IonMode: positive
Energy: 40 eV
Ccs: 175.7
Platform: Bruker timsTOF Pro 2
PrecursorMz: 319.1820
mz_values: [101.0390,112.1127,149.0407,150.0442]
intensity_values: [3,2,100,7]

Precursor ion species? [M+H]+. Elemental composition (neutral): C18H23FN2O2. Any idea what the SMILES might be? CCC1CN(C(C)=O)CCC1NCc1cc2cc(F)ccc2o1.
